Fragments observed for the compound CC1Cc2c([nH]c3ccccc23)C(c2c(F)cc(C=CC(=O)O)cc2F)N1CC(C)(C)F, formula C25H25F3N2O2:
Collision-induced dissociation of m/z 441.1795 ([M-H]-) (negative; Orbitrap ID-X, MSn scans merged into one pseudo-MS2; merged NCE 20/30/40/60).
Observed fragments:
140.051 Th / 6 C10H6N-
184.057 Th / 8
240.081 Th / 22
252.082 Th / 5
259.079 Th / 3 C18H10FN-
260.087 Th / 67 C18H11FN-
278.098 Th / 100
337.170 Th / 48
357.176 Th / 6 C24H22FN2-
375.186 Th / 4
377.181 Th / 13
441.178 Th / 56 C25H24F3N2O2-
